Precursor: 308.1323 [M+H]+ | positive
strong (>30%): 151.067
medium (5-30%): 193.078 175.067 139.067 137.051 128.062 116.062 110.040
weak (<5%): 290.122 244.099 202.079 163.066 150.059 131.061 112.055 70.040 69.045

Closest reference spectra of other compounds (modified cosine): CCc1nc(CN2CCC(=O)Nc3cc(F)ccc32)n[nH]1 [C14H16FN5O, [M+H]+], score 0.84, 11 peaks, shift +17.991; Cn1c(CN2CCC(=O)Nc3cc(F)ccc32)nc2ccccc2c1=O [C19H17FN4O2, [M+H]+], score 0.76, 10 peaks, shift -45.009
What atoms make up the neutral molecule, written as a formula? C14H15F2N5O
Major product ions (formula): 193.078 C10H10FN2O+; 175.067 C10H8FN2+; 151.067 C8H8FN2+; 139.067 C7H8FN2+; 137.051 C7H6FN2+; 128.062 C5H7FN3+; 116.062 C4H7FN3+; 110.040 C6H5FN+
SMILES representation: O=C1CCN(Cc2ncnn2CCF)c2ccc(F)cc2N1
Instrument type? Bruker timsTOF Pro 2
Collision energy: 40 eV
Collision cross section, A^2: 165.8
